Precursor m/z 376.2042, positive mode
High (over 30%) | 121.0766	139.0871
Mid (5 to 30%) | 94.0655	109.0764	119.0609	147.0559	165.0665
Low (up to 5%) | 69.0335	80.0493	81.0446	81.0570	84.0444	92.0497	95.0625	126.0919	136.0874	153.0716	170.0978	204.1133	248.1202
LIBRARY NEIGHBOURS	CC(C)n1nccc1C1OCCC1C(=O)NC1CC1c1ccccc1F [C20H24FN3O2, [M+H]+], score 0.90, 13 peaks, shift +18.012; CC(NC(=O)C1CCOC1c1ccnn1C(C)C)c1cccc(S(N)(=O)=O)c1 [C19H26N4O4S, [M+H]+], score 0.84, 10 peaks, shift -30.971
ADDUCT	[M+H]+
CANDIDATE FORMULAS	C13H32ClFN5O2P (+0.8 ppm), C20H26FN3O3 (+2.9 ppm), C10H24F3N9O3 (+4.0 ppm), C13H29N9S2 (-4.8 ppm); 60 CHNOPSFCl formulas within 10 ppm
FORMULA	C20H26FN3O3
PRECURSOR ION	C20H27FN3O3+
GROUPS	amide; benzene ring; pyrazole; aryl fluoride
SMILES	CC(CNC(=O)C1CCOC1c1ccnn1C(C)C)Oc1ccccc1F
INSTRUMENT	Bruker timsTOF Pro 2
COLLISION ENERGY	40 eV
CCS	189.2
